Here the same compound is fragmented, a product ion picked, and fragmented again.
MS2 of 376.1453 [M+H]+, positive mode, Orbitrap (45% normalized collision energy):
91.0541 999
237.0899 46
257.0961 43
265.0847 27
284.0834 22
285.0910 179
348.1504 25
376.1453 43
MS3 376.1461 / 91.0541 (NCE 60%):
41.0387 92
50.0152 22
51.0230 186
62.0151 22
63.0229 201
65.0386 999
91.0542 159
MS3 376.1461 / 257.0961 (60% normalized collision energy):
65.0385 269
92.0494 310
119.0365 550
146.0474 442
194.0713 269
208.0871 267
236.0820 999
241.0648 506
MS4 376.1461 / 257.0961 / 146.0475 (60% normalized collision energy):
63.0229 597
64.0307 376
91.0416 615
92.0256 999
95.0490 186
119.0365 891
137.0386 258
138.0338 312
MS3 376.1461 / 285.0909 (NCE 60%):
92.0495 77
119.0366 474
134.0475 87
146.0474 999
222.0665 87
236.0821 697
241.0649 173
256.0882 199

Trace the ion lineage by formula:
C22H19FN3O2+, minus C15H12FN3O2 gives C7H7+
Q: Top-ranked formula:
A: C22H18FN3O2
Q: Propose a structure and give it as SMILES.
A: Cc1cc(F)c(Nc2ncnc3cc(OCc4ccccc4)ccc23)cc1O
